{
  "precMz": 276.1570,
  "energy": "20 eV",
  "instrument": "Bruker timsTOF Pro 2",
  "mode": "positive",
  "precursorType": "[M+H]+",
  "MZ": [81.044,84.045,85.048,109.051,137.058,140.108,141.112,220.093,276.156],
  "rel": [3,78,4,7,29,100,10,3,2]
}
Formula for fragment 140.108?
C8H14NO+
Provide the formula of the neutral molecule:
C12H17N7O
Enter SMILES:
c1(NC2CC(=O)N(C(C)(C)C)C2)ccc2nnnn2n1
